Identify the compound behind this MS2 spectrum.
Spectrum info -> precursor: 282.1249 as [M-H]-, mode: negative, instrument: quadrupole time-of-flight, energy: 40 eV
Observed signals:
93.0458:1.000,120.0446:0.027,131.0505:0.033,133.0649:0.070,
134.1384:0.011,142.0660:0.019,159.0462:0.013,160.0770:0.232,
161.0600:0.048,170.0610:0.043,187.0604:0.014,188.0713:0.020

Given [M-H]-, one obtains M = 282.1249 + 1.0073 = 283.1322 Da.
Mass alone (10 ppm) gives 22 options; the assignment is C16H17N3O2, error +0.4 ppm, RDBE 10.
Peak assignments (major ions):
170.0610 C11H8NO-, loss of C5H8N2O
160.0770 C10H10NO-, loss of C6H6N2O
133.0649 C9H9O-, loss of C7H7N3O
131.0505 C9H7O-, loss of C7H9N3O
93.0458 C5H5N2-, loss of C11H11NO2
Final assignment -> 4-(phenylformamido)-N-(pyridin-3-yl)butanamide, C16H17N3O2, O=C(CCCNC(=O)c1ccccc1)Nc1cccnc1
